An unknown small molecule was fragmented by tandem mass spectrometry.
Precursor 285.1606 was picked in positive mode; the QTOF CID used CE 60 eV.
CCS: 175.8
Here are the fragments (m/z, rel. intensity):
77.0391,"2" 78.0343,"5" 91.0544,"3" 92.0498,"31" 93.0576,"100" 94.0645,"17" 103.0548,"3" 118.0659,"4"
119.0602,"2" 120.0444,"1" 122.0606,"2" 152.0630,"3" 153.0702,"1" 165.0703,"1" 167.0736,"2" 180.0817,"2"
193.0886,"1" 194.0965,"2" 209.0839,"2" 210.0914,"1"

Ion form [M+H]+; neutral M computed as 285.1606 - 1.0073 = 284.1533.
22 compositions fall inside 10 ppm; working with C17H20N2O2 (+3.0 ppm; RDBE 9).
Given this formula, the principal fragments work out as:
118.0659 C8H8N+, loss of C9H13NO2
93.0576 C6H7N+, loss of C11H14NO2
92.0498 C6H6N+, loss of C11H15NO2
78.0343 C5H4N+, loss of C12H17NO2
Fragments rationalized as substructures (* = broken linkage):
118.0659 *NCC(*)c1ccccc1
93.0576 *c1ccc(C)nc1
92.0498 *c1ccc(C)nc1
78.0343 *c1ccc(*)nc1
The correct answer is N-(2-ethoxy-2-phenylethyl)-6-methylpyridine-3-carboxamide, C17H20N2O2, SMILES CCOC(CNC(=O)c1ccc(C)nc1)c1ccccc1.
